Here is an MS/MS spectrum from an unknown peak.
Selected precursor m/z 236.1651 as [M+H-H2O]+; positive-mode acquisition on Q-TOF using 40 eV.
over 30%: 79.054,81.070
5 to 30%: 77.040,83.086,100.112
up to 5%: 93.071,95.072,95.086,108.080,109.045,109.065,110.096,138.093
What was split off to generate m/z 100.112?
C8H8O2
Neutral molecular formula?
C14H23NO3
Q: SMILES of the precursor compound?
CCC(CC)(CNC(=O)C1CC=CCC1)C(=O)O
What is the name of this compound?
2-{[(cyclohex-3-en-1-yl)formamido]methyl}-2-ethylbutanoic acid
